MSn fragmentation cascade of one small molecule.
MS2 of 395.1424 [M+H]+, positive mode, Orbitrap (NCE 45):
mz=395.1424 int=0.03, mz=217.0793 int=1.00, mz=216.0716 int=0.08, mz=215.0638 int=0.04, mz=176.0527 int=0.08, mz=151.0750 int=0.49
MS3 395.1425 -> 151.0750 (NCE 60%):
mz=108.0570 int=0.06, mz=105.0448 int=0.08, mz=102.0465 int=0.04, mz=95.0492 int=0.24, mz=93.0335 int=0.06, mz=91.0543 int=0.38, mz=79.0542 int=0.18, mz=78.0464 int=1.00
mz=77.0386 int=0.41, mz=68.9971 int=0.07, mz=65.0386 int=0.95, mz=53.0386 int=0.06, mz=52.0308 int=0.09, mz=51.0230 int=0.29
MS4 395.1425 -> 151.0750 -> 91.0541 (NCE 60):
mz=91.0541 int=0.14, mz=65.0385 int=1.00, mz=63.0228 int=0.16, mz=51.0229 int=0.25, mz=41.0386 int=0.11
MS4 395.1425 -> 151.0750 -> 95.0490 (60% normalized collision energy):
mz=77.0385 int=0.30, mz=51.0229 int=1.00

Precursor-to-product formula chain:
C22H23N2O3S+ -(C13H12N2OS)-> C9H11O2+ -(C2H4O2)-> C7H7+
C22H23N2O3S+ -(C13H12N2OS)-> C9H11O2+ -(C3H4O)-> C6H7O+
{"formula": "C22H22N2O3S", "name": "2-(3,5-DIMETHOXYPHENYL)-1-[5-(2-METHYL-1,3-THIAZOL-4-YL)-2,3-DIHYDRO-1H-INDOL-1-YL]ETHAN-1-ONE", "smiles": "COc1cc(CC(=O)N2CCc3cc(-c4csc(C)n4)ccc32)cc(OC)c1"}
